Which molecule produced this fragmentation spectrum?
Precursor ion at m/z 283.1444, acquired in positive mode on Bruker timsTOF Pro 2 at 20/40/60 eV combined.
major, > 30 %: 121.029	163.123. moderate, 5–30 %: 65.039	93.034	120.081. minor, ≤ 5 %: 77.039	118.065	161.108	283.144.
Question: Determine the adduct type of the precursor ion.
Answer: [M+H]+
Question: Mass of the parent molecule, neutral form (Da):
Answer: 282.1368
Question: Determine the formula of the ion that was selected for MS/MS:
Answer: C17H19N2O2+
Question: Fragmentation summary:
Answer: 163.123 C10H15N2+, 121.029 C7H5O2+, 93.034 C6H5O+
Question: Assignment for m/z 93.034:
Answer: C6H5O+
Question: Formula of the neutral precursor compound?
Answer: C17H18N2O2
Question: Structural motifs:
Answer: amide, phenol, aniline nitrogen, benzene ring, piperazine
Question: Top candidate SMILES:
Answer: O=C(c1ccc(O)cc1)N1CCN(c2ccccc2)CC1
Question: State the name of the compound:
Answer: 4-(4-phenylpiperazine-1-carbonyl)phenol
